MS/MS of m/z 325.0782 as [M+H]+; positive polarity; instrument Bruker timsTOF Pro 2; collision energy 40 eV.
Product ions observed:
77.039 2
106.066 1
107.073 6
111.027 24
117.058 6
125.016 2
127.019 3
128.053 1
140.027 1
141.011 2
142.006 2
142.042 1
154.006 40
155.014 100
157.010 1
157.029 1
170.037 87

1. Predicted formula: C15H17ClN2O2S
2. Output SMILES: COc1ccc(Cl)cc1NCC(=O)NCCc1cccs1
